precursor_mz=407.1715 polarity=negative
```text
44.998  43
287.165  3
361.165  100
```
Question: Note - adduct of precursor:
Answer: [M+HCOO]-
Question: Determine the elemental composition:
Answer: C20H26O6
Question: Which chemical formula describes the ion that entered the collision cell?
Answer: C21H27O8-
Question: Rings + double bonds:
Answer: 8
Question: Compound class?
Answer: Lipids and lipid-like molecules / Prenol lipids
Question: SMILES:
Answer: C=C1C(=O)C23C(=O)OC4CCC(C)(C)C5C(O)OCC45C2CCC1C3O
Question: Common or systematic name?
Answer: Enmein, 13-deoxy-19-hydroxy-, (19R)-
Question: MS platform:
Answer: Orbitrap ID-X
Question: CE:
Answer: NCE 20%
